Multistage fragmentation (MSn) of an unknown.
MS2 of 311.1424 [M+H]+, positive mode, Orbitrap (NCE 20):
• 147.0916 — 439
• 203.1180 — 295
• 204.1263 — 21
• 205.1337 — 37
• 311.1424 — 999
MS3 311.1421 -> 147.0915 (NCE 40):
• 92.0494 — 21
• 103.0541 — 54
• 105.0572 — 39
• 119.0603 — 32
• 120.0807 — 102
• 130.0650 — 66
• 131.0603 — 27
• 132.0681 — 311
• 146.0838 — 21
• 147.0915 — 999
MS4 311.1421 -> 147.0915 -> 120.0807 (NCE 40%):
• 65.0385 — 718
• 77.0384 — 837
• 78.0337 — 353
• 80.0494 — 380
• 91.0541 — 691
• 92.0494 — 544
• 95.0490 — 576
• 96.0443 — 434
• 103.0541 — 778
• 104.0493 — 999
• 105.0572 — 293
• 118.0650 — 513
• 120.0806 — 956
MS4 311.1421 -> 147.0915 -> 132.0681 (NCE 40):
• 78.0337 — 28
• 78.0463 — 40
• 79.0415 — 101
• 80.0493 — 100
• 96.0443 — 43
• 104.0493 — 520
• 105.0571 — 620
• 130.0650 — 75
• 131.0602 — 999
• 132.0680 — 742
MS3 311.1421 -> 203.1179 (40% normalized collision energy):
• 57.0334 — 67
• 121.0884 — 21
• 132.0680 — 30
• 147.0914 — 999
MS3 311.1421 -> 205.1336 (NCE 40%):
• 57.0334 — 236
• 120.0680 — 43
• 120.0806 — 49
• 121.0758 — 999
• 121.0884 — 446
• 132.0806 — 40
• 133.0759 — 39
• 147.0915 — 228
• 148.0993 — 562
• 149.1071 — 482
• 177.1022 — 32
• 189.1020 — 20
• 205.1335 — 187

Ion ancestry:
C15H23N2O3S+ -(C6H12O3S)-> C9H11N2+ -(CHN)-> C8H10N+
C15H23N2O3S+ -(C6H12O3S)-> C9H11N2+ -(CH3)-> C8H8N2+
C15H23N2O3S+ -(C3H8O2S)-> C12H15N2O+
C15H23N2O3S+ -(C3H6O2S)-> C12H17N2O+
Composition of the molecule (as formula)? C15H22N2O3S. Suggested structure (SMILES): c12cc(NS(=O)(=O)C(C)C)ccc1N(C(=O)CC)CCC2.
